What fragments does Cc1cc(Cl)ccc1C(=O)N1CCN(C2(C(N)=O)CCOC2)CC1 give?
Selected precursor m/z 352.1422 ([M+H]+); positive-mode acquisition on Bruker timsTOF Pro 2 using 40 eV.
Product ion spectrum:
dominant (>30%): [153.011 [C8H6ClO+]]
intermediate (5-30%): [125.016 [C7H6Cl+],307.120 [C16H20ClN2O2+]]
